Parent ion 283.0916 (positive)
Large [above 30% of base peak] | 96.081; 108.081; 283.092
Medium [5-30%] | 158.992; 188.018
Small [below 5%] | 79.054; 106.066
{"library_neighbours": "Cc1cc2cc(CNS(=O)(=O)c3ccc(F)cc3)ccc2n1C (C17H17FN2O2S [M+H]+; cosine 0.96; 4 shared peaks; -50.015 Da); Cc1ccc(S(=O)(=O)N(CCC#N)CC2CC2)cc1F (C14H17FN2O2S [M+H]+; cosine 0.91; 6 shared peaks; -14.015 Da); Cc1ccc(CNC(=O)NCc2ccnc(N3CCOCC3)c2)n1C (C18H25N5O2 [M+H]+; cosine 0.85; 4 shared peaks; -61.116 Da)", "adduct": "[M+H]+", "neutral_mass": "282.0838", "candidate_formulas": "C7H15ClN6O4 (0.0 ppm), C13H15FN2O2S (+1.8 ppm), C11H20FO3PS (-4.1 ppm); 35 CHNOPSFCl formulas within 10 ppm", "formula": "C13H15FN2O2S", "smiles": "c1(F)ccccc1S(=O)(=O)N(CCC#N)CC1CC1", "name": "N-(2-cyanoethyl)-N-(cyclopropylmethyl)-2-fluorobenzene-1-sulfonamide", "instrument": "Bruker timsTOF Pro 2", "collision_energy": "20 eV", "ccs": "158.0"}
